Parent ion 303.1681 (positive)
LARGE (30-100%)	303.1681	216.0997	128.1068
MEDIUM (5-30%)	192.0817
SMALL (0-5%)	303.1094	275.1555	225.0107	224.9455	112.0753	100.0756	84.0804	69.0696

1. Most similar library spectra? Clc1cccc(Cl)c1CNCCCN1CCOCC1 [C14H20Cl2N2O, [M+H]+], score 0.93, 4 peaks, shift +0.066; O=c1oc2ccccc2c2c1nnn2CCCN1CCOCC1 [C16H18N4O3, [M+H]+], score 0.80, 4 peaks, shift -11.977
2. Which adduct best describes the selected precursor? [M+H]+
3. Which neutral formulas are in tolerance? C15H21F3N2O (+0.7 ppm), C10H19FN8O2 (-2.2 ppm), C12H23ClN6O (-4.5 ppm), C13H26F3O2P (-4.7 ppm); 11 CHNOPSFCl formulas within 5 ppm
4. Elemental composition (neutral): C15H21F3N2O
5. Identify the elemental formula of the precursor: C15H22F3N2O+
6. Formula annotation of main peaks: 216.0997 C11H13F3N+; 128.1068 C7H14NO+; 112.0753 C6H10NO+; 100.0756 C5H10NO+; 69.0696 C5H9+
7. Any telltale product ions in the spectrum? 100.0756 = methylene-morpholinium
8. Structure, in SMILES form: FC(F)(F)c1ccccc1CNCCCN1CCOCC1
9. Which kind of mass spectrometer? Orbitrap ID-X
10. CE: NCE 20%
